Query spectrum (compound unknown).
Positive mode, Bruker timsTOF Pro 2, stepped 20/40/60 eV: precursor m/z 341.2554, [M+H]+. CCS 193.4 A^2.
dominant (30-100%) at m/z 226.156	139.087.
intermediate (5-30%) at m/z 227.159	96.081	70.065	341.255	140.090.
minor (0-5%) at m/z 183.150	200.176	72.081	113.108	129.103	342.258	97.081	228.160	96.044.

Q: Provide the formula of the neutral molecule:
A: C17H32N4O3
Q: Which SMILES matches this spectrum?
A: CCCNC(=O)CN1CCC(NC(=O)NC2CCOC(C)C2)CC1
Q: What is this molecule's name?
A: 2-(4-{[(2-methyloxan-4-yl)carbamoyl]amino}piperidin-1-yl)-N-propylacetamide
